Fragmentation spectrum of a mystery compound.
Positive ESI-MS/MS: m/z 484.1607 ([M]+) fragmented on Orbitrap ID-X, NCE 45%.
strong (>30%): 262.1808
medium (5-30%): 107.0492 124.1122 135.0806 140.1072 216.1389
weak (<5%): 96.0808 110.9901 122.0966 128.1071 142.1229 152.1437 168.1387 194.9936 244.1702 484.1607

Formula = C26H30NO4S2+
Smiles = O=C(OC1C[N+]2(CCCOc3ccccc3)CCC1CC2)C(O)(c1cccs1)c1cccs1
Name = Aclidinium
